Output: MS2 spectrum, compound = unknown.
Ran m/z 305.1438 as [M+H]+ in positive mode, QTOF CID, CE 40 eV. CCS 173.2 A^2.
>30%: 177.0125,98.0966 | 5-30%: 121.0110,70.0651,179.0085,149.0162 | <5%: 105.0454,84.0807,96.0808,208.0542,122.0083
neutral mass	304.1358
fragments	177.0125 C8H5N2OS+; 98.0966 C6H12N+; 70.0651 C4H8N+
diagnostic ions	70.0651 = pyrrolinium (proline/pyrrolidine immonium)
formula	C15H20N4OS
rdbe	8
smiles	CN(CC1CCCN1C)C(=O)c1ccc(-c2cc[nH]n2)s1
